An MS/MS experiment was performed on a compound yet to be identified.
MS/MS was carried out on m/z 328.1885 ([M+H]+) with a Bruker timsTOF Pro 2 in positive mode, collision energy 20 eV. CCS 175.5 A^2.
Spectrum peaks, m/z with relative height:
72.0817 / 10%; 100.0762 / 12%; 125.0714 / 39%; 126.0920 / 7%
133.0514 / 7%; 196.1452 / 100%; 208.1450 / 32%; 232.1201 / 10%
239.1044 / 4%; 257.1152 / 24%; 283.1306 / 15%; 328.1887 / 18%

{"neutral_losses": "C2H7N (dimethylamine or ethylamine) to 283.1306", "formula": "C16H21N7O", "smiles": "CCN1CCOC(CNc2nccc(C#N)n2)C1c1ccnn1C"}
